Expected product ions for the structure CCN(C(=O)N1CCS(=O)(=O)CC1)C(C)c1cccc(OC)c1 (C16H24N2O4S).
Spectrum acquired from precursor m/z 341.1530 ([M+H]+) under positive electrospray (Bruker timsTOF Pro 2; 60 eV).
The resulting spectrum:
+++, above 30% of base peak:
77.039 [C6H5+]	79.055 [C6H7+]	103.055 [C8H7+]	105.071 [C8H9+]	135.081 [C9H11O+]
++, 5-30%:
84.081 [C5H10N+]	91.055 [C7H7+]	119.050 [C8H7O+]	120.058 [C8H8O+]	136.043 [C4H10NO2S+]
+, below 5%:
108.056 [C7H8O+]
Collision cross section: 177.8
